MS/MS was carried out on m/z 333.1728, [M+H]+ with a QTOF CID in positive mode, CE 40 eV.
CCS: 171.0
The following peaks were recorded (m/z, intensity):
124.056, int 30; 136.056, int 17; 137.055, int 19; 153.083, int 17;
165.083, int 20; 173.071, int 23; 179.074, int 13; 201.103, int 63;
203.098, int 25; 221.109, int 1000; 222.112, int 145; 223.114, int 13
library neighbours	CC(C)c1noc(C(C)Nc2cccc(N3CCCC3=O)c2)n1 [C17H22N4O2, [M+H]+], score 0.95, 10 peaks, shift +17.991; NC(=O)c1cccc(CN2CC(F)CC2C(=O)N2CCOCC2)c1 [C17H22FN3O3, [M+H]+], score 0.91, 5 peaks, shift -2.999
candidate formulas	C16H28O5S (-0.7 ppm), C9H23ClF2N8O (+1.2 ppm), C17H21FN4O2 (+2.0 ppm), C13H27ClF2N2O3 (-6.9 ppm), C15H20F4N4 (+9.4 ppm); 40 CHNOPSFCl formulas within 10 ppm
formula	C17H21FN4O2
fragments	221.109 C12H14FN2O+
smiles	CC(C)c1noc(C(C)Nc2ccc(F)c(N3CCCC3=O)c2)n1
name	1-[2-fluoro-5-({1-[3-(propan-2-yl)-1,2,4-oxadiazol-5-yl]ethyl}amino)phenyl]pyrrolidin-2-one
